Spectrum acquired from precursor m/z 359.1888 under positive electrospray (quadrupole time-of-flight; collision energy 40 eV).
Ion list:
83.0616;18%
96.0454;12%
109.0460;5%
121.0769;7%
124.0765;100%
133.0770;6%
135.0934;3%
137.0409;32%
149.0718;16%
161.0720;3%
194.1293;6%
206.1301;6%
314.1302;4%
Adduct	[M+H]+
Precursor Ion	C19H24FN4O2+
Fragments	314.1302 C17H17FN3O2+; 194.1293 C10H16N3O+; 137.0409 C8H6FO+; 109.0460 C7H6F+; 83.0616 C4H7N2+
Neutral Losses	C2H7N (dimethylamine or ethylamine) to 314.1302
Formula	C19H23FN4O2
Rdbe	10
Smiles	CCN1C(=O)CC(CNC(=O)c2cc(F)ccc2C)C1c1nccn1C
